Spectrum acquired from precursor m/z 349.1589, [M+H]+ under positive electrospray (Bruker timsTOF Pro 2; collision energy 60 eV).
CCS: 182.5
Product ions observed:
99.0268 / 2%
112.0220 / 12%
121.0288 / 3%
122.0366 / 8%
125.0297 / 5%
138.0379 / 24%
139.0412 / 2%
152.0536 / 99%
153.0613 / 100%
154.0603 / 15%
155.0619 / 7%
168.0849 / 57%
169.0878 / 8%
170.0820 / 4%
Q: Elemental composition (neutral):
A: C18H24N2O3S
Q: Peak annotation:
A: 168.0849 C9H14NS+, 153.0613 C8H11NS+, 152.0536 C8H10NS+, 138.0379 C7H8NS+, 125.0297 C6H7NS+, 122.0366 C7H6O2+, 112.0220 C5H6NS+
Q: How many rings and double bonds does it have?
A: 8
Q: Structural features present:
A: amide; methoxy; benzene ring; thiazole
Q: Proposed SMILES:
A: COc1ccccc1OCC(=O)NC(C)c1nc(C(C)(C)C)cs1
